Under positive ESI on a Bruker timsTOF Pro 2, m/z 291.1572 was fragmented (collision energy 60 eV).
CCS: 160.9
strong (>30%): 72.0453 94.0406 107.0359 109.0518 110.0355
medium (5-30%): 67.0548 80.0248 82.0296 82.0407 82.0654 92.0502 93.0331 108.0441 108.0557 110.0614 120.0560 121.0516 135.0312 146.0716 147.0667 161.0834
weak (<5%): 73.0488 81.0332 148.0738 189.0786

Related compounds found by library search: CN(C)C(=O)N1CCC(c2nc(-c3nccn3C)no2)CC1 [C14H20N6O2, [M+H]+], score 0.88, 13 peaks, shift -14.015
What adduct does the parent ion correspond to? [M+H]+
Computed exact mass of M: 290.1491
Write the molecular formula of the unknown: C13H18N6O2
Q: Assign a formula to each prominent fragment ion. 109.0518 C4H5N4+; 107.0359 C4H3N4+; 72.0453 C3H6NO+
Suggested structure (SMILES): CN(C)C(=O)N1CCC(c2nc(-c3ncc[nH]3)no2)CC1
